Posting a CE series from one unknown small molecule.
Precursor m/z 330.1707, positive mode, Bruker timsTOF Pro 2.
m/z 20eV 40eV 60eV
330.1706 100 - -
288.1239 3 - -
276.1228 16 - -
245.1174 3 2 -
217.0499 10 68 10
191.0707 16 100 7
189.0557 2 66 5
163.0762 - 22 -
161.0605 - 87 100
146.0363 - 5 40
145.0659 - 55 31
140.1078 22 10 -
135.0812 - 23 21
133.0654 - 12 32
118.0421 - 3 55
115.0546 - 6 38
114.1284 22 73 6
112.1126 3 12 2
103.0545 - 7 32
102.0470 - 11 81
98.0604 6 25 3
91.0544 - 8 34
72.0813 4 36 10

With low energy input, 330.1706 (C19H24NO4+) is the prominent product ion; with high energy input, 161.0605 (C10H9O2+) is.
{"adduct": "[M+H]+", "fragments": "276.1228 C15H18NO4+; 217.0499 C12H9O4+; 191.0707 C11H11O3+; 189.0557 C11H9O3+; 163.0762 C10H11O2+; 161.0605 C10H9O2+; 146.0363 C9H6O2+; 145.0659 C10H9O+", "formula": "C19H23NO4", "smiles": "c1c(CC(=O)N(CCC)CC2CC2)c2ccc(OC)cc2oc1=O"}
